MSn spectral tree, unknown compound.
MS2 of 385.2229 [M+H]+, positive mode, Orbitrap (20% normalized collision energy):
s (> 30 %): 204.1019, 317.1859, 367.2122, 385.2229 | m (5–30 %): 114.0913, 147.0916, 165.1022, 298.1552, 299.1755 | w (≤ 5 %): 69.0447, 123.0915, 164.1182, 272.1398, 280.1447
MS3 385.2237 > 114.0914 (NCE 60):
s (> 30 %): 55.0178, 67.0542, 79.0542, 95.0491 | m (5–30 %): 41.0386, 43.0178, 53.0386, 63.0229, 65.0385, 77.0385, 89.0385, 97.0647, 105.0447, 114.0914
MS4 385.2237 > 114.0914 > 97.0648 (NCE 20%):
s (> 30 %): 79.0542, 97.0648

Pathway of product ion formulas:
C21H29N4O3+ -(C15H17N3O2)-> C6H12NO+ -(H3N)-> C6H9O+
Question: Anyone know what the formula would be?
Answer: C21H28N4O3
Question: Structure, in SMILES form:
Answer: O=C(c1ccc(CNC2CC(Cn3cccn3)CC2O)cc1)N1CCOCC1
